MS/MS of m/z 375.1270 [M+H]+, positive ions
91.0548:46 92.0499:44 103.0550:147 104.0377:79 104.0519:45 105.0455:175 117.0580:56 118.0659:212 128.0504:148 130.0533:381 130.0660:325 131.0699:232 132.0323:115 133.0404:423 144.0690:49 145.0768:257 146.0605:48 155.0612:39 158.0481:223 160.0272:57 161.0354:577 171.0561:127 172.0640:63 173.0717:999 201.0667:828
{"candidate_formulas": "C18H16F2N4O3 (+1.8 ppm), C14H24F2O7S (-3.6 ppm), C13H25ClF2N4S2 (+5.3 ppm), C11H19FN10S2 (-6.0 ppm); 119 CHNOPSFCl formulas within 10 ppm", "formula": "C18H16F2N4O3", "smiles": "O=C(NCc1ccc(OC(F)F)cn1)c1ccc2c(c1)[nH]c(=O)n2C1CC1", "instrument": "Bruker timsTOF Pro 2", "collision_energy": "60 eV", "ccs": "192.4"}
